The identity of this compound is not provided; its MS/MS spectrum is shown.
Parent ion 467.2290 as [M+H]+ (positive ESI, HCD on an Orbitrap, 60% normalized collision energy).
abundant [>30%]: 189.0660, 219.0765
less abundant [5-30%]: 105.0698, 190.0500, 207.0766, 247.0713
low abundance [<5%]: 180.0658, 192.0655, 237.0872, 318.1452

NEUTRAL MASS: 466.2216
PRECURSOR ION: C25H31N4O5+
FRAGMENTS: 219.0765 C11H11N2O3+; 207.0766 C10H11N2O3+; 190.0500 C10H8NO3+; 189.0660 C10H9N2O2+; 105.0698 C8H9+
FORMULA: C25H30N4O5
RDBE: 13
CLASS: Carboxylic acids and derivatives / Amino acids, peptides, and analogues
GROUPS: amide; methoxy; benzene ring; pyrimidine
SMILES: COc1cc2ncn(CC(=O)NC(C(=O)NCCc3ccccc3)C(C)C)c(=O)c2cc1OC
